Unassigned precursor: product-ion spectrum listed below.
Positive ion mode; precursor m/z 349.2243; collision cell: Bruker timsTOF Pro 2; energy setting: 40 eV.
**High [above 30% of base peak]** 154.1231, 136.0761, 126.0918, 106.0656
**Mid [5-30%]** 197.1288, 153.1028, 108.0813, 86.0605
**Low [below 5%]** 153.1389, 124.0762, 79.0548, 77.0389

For [M+H]+ the neutral molecule weighs 349.2243 - 1.0073 = 348.2170.
21 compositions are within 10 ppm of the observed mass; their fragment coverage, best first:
C18H28N4O3 +2.5 ppm, 100%
C12H29N8O2P +5.5 ppm, 100%
C11H25FN10O2 +7.0 ppm, 100%
C23H28N2O -9.0 ppm, 97%
Parsimony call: C18H28N4O3 (+2.5 ppm, RDBE 7) beats C12H29N8O2P, which covers the fragments equally but needs more heteroatom kinds.
Subformula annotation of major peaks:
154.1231 C9H16NO+, loss of C9H13N3O2
136.0761 C8H10NO+, loss of C10H19N3O2
126.0918 C7H12NO+, loss of C11H17N3O2
106.0656 C7H8N+, loss of C11H21N3O3
86.0605 C4H8NO+, loss of C14H21N3O2
Bond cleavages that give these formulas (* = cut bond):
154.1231 *CCC(CC)N1CCCC1=O
136.0761 *Cc1ccc(C)nc1OC
126.0918 *C(CC)N1CCCC1=O
106.0656 *Cc1ccc(C)nc1*
Assigned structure CCC(CCNC(=O)NCc1ccc(C)nc1OC)N1CCCC1=O; molecular formula C18H28N4O3.
